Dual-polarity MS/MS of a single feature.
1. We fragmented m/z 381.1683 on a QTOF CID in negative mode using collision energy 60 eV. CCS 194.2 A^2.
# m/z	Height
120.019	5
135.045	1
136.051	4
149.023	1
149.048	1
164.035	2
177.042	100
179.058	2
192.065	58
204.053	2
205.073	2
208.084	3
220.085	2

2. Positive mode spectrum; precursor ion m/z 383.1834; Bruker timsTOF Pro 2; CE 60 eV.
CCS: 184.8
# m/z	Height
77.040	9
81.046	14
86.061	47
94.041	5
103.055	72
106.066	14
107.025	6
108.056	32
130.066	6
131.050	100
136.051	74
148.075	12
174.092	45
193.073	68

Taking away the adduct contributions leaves 382.1756 from 381.1683 as [M-H]-, 382.1761 from 383.1834 as [M+H]+.
formula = C19H22N6O3
fragments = from the [M-H]- precursor, 177.042 C7H5N4O2-
smiles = Cn1c(=O)c2nc(CN3CCNC(=O)CC3c3ccccc3)[nH]c2n(C)c1=O
